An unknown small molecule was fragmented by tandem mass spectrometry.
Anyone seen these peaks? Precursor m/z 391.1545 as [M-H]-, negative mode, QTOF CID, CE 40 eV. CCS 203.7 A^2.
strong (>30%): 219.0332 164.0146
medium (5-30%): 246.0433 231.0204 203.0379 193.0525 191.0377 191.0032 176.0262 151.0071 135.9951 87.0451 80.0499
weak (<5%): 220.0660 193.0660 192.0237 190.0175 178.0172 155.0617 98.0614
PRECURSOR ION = C19H24ClN4O3-
FORMULA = C19H25ClN4O3
GROUPS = urea; benzene ring; morpholine; pyrazole; aryl chloride
SMILES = C(C)c1c(NC(=O)N2CCOC(COCC)C2)cnn1-c1ccc(Cl)cc1
